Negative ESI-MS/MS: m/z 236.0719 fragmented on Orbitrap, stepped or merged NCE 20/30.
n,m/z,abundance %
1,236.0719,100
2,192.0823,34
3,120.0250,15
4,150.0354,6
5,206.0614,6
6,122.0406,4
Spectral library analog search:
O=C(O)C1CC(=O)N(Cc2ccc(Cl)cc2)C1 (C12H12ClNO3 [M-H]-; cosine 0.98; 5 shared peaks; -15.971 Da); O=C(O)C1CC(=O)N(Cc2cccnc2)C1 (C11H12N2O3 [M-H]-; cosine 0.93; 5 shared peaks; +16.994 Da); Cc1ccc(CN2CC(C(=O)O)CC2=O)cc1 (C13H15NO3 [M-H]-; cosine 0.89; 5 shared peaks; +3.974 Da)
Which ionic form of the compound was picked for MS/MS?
[M-H]-
Formulas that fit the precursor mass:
C6H13FN5O2P (+0.4 ppm), C9H17Cl2N3 (-3.3 ppm), C7H15N3O4S (+3.6 ppm), C12H12FNO3 (-4.0 ppm); 10 CHNOPSFCl formulas within 5 ppm
What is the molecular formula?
C12H12FNO3
Write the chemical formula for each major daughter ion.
206.0614 C11H9FNO2-, 192.0823 C11H11FNO-, 122.0406 C7H5FN-, 120.0250 C7H3FN-
SMILES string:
O=C(O)C1CC(=O)N(Cc2ccccc2F)C1
